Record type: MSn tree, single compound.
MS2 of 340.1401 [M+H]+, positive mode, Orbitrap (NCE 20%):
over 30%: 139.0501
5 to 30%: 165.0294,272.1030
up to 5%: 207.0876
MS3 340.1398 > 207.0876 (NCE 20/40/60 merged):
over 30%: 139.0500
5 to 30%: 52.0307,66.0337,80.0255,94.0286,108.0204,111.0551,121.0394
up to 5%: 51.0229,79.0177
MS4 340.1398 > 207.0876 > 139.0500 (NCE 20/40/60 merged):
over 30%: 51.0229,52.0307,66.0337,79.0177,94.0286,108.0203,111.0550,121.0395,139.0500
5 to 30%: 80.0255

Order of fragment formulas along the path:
C17H18N5O3+ -(C8H7NO)-> C9H11N4O2+ -(C3H4N2)-> C6H7N2O2+
{"formula": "C17H17N5O3", "smiles": "Cc1ccc(NC(=O)NNC(=O)c2ccc(Cn3cccn3)o2)cc1", "name": "N-(4-methylphenyl)-2-[5-(1H-pyrazol-1-ylmethyl)-2-furoyl]hydrazinecarboxamide"}
